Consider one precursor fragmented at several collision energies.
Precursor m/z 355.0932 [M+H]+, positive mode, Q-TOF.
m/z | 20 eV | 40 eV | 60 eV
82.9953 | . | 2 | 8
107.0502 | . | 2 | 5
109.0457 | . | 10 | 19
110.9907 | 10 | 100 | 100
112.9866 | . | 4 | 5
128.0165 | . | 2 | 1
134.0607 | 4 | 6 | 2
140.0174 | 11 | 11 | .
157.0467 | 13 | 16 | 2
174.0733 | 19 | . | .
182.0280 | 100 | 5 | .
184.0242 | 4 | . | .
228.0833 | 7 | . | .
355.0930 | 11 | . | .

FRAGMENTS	174.0733 C8H10F2NO+, 157.0467 C8H7F2O+
FORMULA	C16H16F2N2O3S
SMILES	O=C(CCNC(=O)c1ccsc1)NCc1ccccc1OC(F)F
NAME	N-{[2-(difluoromethoxy)phenyl]methyl}-3-[(thiophen-3-yl)formamido]propanamide
